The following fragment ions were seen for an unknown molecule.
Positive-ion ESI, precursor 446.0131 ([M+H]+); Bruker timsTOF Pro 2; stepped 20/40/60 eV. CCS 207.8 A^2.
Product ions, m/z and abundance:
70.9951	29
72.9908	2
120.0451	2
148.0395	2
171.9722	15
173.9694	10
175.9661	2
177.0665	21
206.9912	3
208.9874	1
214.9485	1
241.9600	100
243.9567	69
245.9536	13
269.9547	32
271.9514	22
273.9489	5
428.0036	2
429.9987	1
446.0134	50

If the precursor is [M+H]+, then M = 446.0131 - 1.0073 = 445.0058 Da.
Mass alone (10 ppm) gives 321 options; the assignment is C20H13Cl2N3O3S, error +0.8 ppm, RDBE 15.
Peak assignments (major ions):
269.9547 C11H6Cl2NOS+, loss of C9H8N2O2
241.9600 C10H6Cl2NS+, loss of C10H8N2O3
177.0665 C9H9N2O2+, loss of C11H5Cl2NOS
Which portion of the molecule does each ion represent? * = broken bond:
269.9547 *C(=O)Cc1csc(-c2c(Cl)cccc2Cl)n1
241.9600 *Cc1csc(-c2c(Cl)cccc2Cl)n1
177.0665 *Nc1ccc2c(c1)C(=O)N(C)C2=O
The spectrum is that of 2-[2-(2,6-dichlorophenyl)-1,3-thiazol-4-yl]-N-(2-methyl-1,3-dioxo-2,3-dihydro-1H-isoindol-5-yl)acetamide, C20H13Cl2N3O3S, SMILES CN1C(=O)c2ccc(NC(=O)Cc3csc(-c4c(Cl)cccc4Cl)n3)cc2C1=O.
